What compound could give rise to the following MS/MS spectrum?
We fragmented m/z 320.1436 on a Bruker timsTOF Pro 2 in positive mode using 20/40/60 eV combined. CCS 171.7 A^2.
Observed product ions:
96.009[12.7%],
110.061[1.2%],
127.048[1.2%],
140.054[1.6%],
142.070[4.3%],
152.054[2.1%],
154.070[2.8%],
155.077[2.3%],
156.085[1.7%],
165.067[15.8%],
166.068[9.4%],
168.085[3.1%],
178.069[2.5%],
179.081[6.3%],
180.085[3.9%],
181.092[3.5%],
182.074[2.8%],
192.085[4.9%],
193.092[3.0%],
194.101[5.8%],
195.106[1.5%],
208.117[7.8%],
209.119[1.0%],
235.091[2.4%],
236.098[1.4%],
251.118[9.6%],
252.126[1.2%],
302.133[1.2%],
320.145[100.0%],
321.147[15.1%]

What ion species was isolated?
[M+H]+
What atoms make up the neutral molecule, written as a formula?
C16H21N3O2S
Structure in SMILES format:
CC(C)(C)c1csc(C2CCCCN2C(=O)c2ccon2)n1
Name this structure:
2-(4-tert-butyl-1,3-thiazol-2-yl)-1-(1,2-oxazole-3-carbonyl)piperidine
